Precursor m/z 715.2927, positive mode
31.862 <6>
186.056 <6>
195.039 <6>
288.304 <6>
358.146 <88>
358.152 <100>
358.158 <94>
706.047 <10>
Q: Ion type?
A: [2M+H]+
Q: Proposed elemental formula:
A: C17H19N5O4
Q: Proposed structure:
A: Cn1cnnc1CNC(=O)C1CCCN1C(=O)c1ccc2c(c1)OCO2
Q: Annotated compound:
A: 1-(1,3-dioxaindane-5-carbonyl)-N-[(4-methyl-4H-1,2,4-triazol-3-yl)methyl]pyrrolidine-2-carboxamide
Q: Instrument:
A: Bruker timsTOF Pro 2
Q: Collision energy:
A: 20 eV
Q: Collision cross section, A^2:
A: 247.3
